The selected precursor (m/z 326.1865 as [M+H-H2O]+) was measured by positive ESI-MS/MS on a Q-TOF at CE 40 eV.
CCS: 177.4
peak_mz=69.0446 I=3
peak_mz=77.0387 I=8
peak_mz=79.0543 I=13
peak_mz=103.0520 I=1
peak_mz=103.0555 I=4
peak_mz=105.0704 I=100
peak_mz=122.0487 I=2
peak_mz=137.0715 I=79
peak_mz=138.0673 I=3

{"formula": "C19H25N3O3", "precursor_ion": "C19H24N3O2+", "fragments": "137.0715 C7H9N2O+, 105.0704 C8H9+, 79.0543 C6H7+", "groups": "amide, alcohol, benzene ring, pyrazole", "name": "rac-N-[(1R,2R)-2-hydroxy-4-[(1H-pyrazol-1-yl)methyl]cyclopentyl]-2-[(2-methylphenyl)methoxy]acetamide", "smiles": "Cc1ccccc1COCC(=O)NC1CC(Cn2cccn2)CC1O"}
